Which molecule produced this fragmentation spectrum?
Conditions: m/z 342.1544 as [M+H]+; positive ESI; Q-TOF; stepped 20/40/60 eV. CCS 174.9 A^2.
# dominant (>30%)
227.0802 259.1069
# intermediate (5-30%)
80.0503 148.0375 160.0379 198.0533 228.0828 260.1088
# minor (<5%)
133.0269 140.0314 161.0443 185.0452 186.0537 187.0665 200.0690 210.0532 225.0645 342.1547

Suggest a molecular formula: C15H18F3N5O
Output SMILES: COC1CC(c2nncn2C)N(Cc2ccc(C(F)(F)F)cn2)C1
